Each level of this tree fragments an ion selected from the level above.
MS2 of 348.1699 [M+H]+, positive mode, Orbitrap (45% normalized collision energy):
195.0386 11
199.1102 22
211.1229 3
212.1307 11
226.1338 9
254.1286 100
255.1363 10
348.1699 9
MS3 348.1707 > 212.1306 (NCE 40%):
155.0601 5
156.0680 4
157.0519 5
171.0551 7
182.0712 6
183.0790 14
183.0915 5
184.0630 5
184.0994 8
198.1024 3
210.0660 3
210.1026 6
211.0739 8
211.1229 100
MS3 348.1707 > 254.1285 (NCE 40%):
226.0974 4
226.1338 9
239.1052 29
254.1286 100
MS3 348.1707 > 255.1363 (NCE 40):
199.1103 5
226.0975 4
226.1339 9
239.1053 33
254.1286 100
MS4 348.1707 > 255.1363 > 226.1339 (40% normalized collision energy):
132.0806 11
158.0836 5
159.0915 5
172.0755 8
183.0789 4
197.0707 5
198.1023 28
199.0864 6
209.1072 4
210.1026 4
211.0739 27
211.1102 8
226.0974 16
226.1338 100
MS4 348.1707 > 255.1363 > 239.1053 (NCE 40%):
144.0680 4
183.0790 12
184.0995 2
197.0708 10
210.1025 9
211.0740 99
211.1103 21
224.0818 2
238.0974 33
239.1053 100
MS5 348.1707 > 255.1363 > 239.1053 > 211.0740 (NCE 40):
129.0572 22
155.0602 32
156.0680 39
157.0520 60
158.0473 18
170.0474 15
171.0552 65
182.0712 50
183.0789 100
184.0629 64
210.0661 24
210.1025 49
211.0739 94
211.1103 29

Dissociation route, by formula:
C21H22N3O2+ -(C6H6O)-> C15H16N3O+
C21H22N3O2+ -(C6H5O)-> C15H17N3O+ -(CHO)-> C14H16N3+
C21H22N3O2+ -(C6H5O)-> C15H17N3O+ -(CH4)-> C14H13N3O+ -(C2H4)-> C12H9N3O+
Formula: C21H21N3O2
Smiles: CC(Oc1ccccc1)C(=O)Nc1cccc(-c2cnc3n2CCC3)c1
